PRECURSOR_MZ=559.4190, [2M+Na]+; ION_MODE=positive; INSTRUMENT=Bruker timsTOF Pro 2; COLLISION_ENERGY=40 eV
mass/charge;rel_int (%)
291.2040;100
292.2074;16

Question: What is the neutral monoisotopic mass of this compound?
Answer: 268.2151
Question: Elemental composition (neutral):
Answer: C15H28N2O2
Question: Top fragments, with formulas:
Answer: 291.2040 C15H28N2NaO2+
